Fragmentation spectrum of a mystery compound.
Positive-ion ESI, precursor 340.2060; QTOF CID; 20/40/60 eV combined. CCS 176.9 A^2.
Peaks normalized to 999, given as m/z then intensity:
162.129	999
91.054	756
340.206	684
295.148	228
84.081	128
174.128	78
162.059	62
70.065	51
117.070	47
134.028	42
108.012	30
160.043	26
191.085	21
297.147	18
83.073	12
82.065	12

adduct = [M+H]+
formula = C17H29N3O2S
smiles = CN(C)C(CNC1CCN(S(C)(=O)=O)CC1)Cc1ccccc1
